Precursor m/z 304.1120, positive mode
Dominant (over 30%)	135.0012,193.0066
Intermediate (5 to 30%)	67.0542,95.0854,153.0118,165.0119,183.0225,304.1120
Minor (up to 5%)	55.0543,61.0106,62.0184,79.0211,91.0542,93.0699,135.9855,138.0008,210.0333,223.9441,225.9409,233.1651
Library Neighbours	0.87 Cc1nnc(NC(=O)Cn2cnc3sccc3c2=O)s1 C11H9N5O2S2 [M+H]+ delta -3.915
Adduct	[M+H-H2O]+
Neutral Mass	321.1147
Formula	C15H19N3O3S
Precursor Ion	C15H18N3O2S+
Fragments	193.0066 C8H5N2O2S+; 165.0119 C7H5N2OS+; 135.0012 C6H3N2S+
Groups	amide; alcohol; thiophene; pyrimidine
Smiles	O=C(Cn1cnc2sccc2c1=O)NCC1(O)CCCCC1
Instrument	Orbitrap ID-X
Collision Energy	NCE 15/20/60 merged
